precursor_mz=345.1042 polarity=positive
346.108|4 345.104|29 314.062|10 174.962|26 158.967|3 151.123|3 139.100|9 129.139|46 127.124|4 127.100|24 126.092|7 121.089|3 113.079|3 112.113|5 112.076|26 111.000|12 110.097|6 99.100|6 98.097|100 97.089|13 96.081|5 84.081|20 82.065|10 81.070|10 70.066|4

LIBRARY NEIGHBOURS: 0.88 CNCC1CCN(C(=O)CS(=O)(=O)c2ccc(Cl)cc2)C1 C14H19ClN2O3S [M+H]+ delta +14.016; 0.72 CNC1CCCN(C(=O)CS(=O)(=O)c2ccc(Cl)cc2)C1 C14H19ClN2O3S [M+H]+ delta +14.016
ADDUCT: [M+H]+
FORMULA: C15H21ClN2O3S
SMILES: C1CCC(CNC)CN1C(=O)CS(=O)(=O)c1ccc(Cl)cc1
INSTRUMENT: Bruker timsTOF Pro 2
COLLISION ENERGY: 40 eV
CCS: 175.3
